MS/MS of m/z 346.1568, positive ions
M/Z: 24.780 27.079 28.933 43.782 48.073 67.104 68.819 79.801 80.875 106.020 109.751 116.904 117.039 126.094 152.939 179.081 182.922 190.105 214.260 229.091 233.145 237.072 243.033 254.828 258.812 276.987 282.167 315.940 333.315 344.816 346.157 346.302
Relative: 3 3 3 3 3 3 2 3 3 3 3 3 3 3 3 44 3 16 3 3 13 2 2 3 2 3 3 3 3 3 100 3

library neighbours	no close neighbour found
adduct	[M+H]+
formula	C18H20FN3O3
precursor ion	C18H21FN3O3+
fragments	233.145 C14H18FN2+, 190.105 C12H13FN+, 179.081 C9H11N2O2+
smiles	O=C(NCCc1ccccc1F)C1CCN(C(=O)c2ccon2)CC1
name	N-[2-(2-fluorophenyl)ethyl]-1-(1,2-oxazole-3-carbonyl)piperidine-4-carboxamide
instrument	Bruker timsTOF Pro 2
collision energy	20 eV
ccs	248.8
